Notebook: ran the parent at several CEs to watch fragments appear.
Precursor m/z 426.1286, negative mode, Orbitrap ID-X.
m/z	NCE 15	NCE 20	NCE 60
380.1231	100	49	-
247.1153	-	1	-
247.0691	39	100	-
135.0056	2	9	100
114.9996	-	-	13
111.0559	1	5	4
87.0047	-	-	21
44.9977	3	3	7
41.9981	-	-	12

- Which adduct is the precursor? [M+HCOO]-
- Top-ranked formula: C18H18F3N3O3
- In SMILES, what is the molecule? Cc1ccc(NC(=O)N2CCN(C(=O)c3ccoc3C(F)(F)F)CC2)cc1
